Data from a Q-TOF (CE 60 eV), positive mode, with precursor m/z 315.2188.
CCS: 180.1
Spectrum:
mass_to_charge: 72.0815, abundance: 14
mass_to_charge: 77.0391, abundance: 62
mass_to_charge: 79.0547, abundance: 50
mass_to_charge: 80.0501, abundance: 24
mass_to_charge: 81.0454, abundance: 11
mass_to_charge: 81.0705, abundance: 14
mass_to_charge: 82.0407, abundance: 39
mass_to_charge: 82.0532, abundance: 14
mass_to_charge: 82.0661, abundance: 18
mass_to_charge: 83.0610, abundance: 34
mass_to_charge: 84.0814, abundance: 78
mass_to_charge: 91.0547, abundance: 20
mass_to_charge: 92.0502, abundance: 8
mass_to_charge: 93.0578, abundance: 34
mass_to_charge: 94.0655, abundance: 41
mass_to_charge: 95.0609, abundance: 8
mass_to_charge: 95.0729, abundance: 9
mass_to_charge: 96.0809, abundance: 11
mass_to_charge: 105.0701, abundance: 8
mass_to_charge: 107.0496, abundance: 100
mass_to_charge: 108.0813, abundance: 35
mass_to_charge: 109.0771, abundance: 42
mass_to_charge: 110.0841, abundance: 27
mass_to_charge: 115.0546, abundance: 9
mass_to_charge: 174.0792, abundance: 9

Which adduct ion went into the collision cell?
[M+H]+
Neutral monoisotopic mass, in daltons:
314.2107
Give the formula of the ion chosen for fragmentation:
C18H27N4O+
MS2 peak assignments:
109.0771 C6H9N2+, 108.0813 C7H10N+, 107.0496 C7H7O+, 94.0655 C6H8N+, 84.0814 C5H10N+, 82.0407 C3H4N3+, 79.0547 C6H7+, 77.0391 C6H5+
What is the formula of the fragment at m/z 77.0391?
C6H5+
For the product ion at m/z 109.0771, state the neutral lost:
C12H18N2O
Are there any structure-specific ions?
91.0547 = benzyl/tropylium; 77.0391 = phenyl
What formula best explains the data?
C18H26N4O
Sum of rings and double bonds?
8
Please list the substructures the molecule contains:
tertiary amine, benzene ring
Inferred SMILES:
CC1(C)CN(Cc2cn(C(C)(C)C)nn2)Cc2ccccc2O1
